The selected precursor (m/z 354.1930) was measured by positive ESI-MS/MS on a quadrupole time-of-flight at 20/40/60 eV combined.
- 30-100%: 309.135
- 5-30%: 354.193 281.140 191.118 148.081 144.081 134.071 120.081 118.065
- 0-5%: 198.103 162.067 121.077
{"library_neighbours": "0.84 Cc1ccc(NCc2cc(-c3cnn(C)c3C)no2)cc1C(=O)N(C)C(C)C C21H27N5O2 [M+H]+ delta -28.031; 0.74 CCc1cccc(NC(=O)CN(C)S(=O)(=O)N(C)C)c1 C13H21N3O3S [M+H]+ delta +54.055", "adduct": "[M+H]+", "formula": "C19H23N5O2", "precursor_ion": "C19H24N5O2+", "fragments": "309.135 C17H17N4O2+, 281.140 C16H17N4O+, 191.118 C11H15N2O+, 162.067 C8H8N3O+, 144.081 C10H10N+, 134.071 C7H8N3+, 120.081 C8H10N+, 118.065 C8H8N+", "rdbe": "11", "groups": "amide; aniline nitrogen; benzene ring; pyrazole", "smiles": "Cc1ccc(C(=O)N(C)C)cc1NCc1cc(-c2cnn(C)c2C)no1", "name": "3-({[3-(1,5-dimethyl-1H-pyrazol-4-yl)-1,2-oxazol-5-yl]methyl}amino)-N,N,4-trimethylbenzamide"}
